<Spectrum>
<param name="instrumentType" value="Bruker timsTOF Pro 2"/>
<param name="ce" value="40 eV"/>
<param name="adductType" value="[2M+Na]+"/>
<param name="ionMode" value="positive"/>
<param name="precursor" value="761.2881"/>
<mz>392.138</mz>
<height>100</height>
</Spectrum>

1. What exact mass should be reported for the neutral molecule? 369.1489
2. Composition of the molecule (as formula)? C20H20FN3O3
3. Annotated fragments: 392.138 C20H20FN3NaO3+
